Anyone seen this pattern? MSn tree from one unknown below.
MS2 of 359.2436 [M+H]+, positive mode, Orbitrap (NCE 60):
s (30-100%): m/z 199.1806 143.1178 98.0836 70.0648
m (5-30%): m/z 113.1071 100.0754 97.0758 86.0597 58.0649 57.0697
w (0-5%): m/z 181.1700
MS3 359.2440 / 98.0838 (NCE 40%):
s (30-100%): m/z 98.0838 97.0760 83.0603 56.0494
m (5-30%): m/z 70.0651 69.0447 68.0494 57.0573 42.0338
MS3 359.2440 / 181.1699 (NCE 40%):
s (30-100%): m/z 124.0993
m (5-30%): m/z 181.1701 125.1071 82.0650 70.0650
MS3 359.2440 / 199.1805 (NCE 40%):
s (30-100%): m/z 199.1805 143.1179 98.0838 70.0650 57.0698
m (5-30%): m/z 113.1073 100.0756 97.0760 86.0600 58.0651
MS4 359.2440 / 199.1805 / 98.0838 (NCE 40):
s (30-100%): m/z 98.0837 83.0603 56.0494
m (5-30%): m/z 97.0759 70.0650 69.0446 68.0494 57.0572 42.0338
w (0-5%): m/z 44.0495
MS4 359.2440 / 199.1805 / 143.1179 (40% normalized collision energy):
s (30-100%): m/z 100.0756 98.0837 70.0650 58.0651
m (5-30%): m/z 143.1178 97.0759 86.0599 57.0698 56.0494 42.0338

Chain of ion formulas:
C20H31N4O2+, minus C15H21N2O2 gives C5H10N2+
C20H31N4O2+, minus C9H10N2O2 gives C11H21N2+
C20H31N4O2+, minus C9H8N2O gives C11H23N2O+, minus C6H13O gives C5H10N2+
C20H31N4O2+, minus C9H8N2O gives C11H23N2O+, minus C4H8 gives C7H15N2O+
Empirical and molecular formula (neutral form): C20H30N4O2. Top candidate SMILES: Cc1ccc(-c2noc(CN3CCN(CC(O)C(C)(C)C)CC3)n2)cc1. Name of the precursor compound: 3,3-dimethyl-1-(4-{[3-(4-methylphenyl)-1,2,4-oxadiazol-5-yl]methyl}piperazin-1-yl)butan-2-ol.
